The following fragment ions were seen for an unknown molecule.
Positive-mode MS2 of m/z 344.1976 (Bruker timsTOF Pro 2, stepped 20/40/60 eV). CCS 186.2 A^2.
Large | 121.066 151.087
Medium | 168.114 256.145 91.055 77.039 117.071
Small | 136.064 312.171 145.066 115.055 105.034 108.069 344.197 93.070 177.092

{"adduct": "[M+H]+", "formula": "C19H25N3O3", "smiles": "n1c(C(=O)NC(c2ccccc2)C(C)C(=O)OC)cc(C(C)C)n1C"}
